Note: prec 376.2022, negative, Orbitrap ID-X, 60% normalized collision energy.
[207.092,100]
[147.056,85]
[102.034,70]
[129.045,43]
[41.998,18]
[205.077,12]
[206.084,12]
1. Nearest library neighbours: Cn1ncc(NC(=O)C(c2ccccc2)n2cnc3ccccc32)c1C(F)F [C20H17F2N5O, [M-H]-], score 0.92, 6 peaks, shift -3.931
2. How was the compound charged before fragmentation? [M-H]-
3. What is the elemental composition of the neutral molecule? C23H27N3O2
4. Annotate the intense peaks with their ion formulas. 207.092 C14H11N2-, 206.084 C14H10N2-, 205.077 C14H9N2-, 129.045 C8H5N2-, 102.034 C7H4N-, 41.998 CNO-
5. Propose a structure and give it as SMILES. O=C(NC1CCCCCC1CO)C(c1ccccc1)n1cnc2ccccc21
